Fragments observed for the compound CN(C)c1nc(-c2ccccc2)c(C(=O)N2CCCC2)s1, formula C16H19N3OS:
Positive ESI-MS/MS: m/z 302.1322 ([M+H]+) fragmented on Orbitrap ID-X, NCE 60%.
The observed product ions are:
above 30% of base peak: 55.0539 [C4H7+], 62.0181, 98.0595 [C5H8NO+], 231.0585 [C12H11N2OS+]. 5-30%: 46.9948, 61.0103, 100.0211, 133.0102, 159.0912.
